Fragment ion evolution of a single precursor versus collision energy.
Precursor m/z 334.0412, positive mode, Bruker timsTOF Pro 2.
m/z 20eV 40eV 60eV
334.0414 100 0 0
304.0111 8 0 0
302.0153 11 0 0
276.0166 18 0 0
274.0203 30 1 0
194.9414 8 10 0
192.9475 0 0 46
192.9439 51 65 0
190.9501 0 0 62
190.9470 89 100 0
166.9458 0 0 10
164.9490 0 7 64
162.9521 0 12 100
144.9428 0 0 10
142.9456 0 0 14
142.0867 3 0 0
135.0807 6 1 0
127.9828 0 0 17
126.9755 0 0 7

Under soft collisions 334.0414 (C14H15Cl2FNO3+) leads; under hard collisions 162.9521 (C6H2Cl2F+) leads.
Adduct	[M+H]+
Fragments	302.0153 C13H11Cl2FNO2+, 274.0203 C12H11Cl2FNO+, 190.9470 C7H2Cl2FO+, 162.9521 C6H2Cl2F+, 127.9828 C6H2ClF+
Formula	C14H14Cl2FNO3
Smiles	COC(=O)C1CCN(C(=O)c2cc(F)c(Cl)cc2Cl)CC1
